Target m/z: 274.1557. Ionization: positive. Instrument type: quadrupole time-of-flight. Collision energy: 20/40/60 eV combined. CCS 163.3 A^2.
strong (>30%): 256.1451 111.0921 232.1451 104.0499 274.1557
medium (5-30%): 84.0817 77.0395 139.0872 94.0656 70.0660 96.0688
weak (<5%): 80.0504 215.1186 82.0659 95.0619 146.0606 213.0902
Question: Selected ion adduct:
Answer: [M+H]+
Question: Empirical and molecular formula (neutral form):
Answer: C15H19N3O2
Question: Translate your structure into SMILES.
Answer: CC(=O)Nc1c(C(C)C)n(C)n(-c2ccccc2)c1=O
Question: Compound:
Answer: N-[1-methyl-3-oxo-2-phenyl-5-(propan-2-yl)-2,3-dihydro-1H-pyrazol-4-yl]acetamide
